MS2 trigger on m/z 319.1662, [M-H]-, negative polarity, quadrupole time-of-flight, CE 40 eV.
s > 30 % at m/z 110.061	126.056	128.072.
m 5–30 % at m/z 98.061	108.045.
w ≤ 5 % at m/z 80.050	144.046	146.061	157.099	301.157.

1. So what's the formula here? C17H24N2O4
2. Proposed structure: COc1ccccc1CCC(=O)NCC1(C(N)=O)CCOCC1
